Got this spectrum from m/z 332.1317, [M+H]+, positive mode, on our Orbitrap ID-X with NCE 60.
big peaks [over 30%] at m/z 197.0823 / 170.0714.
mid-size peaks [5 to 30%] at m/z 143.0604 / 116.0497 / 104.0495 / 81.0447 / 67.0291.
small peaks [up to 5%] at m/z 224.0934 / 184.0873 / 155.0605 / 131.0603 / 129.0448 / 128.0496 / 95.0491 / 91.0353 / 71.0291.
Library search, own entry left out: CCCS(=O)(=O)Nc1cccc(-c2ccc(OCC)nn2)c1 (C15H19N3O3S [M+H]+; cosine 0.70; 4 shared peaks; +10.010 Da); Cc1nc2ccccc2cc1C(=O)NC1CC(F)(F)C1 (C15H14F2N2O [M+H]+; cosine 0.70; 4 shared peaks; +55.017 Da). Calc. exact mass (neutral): 331.1245. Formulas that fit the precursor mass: C16H15F2N5O (-0.1 ppm), C8H19F2N7O3S (+1.8 ppm), C13H28Cl2NO2P (+2.9 ppm), C11H15F6N5 (+3.8 ppm), C8H22FN7O2S2 (-4.9 ppm); 28 CHNOPSFCl formulas within 5 ppm. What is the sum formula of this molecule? C16H15F2N5O. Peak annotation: 197.0823 C11H9N4+; 91.0353 C4H5F2+; 71.0291 C4H4F+. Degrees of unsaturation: 11. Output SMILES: Cn1nc(-c2ccccc2)c2c(NC(=O)C3CC3C(F)F)[nH]nc21.
